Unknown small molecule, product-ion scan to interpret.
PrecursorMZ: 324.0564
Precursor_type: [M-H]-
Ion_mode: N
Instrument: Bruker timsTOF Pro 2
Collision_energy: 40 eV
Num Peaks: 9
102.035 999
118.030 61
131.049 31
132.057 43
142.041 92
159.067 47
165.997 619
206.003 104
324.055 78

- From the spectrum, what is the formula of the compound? C15H11N5O2S
- Best-matching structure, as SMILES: c1ccc(-n2cnc(NS(=O)(=O)c3cccc(C#N)c3)n2)cc1
